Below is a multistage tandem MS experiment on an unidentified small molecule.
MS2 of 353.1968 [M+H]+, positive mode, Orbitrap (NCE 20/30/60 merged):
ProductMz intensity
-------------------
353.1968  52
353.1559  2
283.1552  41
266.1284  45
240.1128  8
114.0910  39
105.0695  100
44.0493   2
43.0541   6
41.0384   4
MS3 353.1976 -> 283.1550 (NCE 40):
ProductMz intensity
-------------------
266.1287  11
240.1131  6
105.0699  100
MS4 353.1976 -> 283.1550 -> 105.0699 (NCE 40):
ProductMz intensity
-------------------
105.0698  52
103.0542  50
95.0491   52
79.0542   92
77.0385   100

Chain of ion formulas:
C20H25N4O2+ -(C4H6O)-> C16H19N4O+ -(C8H10N4O)-> C8H9+
Q: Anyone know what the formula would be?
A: C20H24N4O2
Q: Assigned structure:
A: n1cccc2c1n(CCNC(=O)C(C)C)c(=O)n2Cc1cccc(C)c1
Q: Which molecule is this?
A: 2-METHYL-N-(2-{1-[(3-METHYLPHENYL)METHYL]-2-OXO-1H,2H,3H-IMIDAZO[4,5-B]PYRIDIN-3-YL}ETHYL)PROPANAMIDE
